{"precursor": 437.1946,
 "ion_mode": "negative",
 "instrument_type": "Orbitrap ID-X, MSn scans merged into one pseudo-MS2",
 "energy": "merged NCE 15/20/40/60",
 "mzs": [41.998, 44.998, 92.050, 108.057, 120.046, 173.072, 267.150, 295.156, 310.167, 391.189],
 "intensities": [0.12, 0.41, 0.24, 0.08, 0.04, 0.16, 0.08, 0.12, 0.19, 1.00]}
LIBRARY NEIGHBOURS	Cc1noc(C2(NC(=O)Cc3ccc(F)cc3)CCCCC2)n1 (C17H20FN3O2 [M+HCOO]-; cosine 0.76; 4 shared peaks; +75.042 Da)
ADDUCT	[M+HCOO]-
CANDIDATE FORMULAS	C18H33O7P (0.0 ppm), C23H27F3O2 (+0.2 ppm), C21H24N6O2 (+0.8 ppm), C20H28N2O6 (+4.2 ppm), C13H28F4N6OS (-4.5 ppm); 43 CHNOPSFCl formulas within 5 ppm
FORMULA	C21H24N6O2
PRECURSOR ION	C22H25N6O4-
SMILES	Cc1ccc(N2CCCC(NC(=O)c3ccc(-n4c(C)c[nH]c4=O)cc3)C2)nn1
